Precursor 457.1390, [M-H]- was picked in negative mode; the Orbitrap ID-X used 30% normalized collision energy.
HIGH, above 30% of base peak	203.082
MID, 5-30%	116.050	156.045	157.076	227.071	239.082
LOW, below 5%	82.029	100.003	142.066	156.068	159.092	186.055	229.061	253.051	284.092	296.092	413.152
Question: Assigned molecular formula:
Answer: C26H22N2O6
Question: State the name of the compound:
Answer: EiM07-29544
Question: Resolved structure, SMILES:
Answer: Cc1coc2cc3oc(=O)c(CC(=O)NC(Cc4c[nH]c5ccccc45)C(=O)O)c(C)c3cc12
